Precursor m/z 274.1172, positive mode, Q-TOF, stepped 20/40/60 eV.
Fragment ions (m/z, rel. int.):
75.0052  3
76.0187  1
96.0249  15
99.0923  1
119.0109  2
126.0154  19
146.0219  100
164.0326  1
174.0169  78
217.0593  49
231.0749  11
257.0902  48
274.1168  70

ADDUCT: [M+H]+
FORMULA: C12H14F3N3O
GROUPS: amide; secondary amine; pyridine; piperazine; trifluoromethyl
SMILES: CC1CNCCN1C(=O)c1ccc(C(F)(F)F)nc1
